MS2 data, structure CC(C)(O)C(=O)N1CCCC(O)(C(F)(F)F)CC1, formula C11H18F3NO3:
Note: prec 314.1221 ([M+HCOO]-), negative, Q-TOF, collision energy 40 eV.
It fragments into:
weak, ≤ 5 % | 84.045, 140.070
medium, 5–30 % | 68.996, 85.029
strong, > 30 % | 102.055, 112.076, 198.113
CCS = 169.4
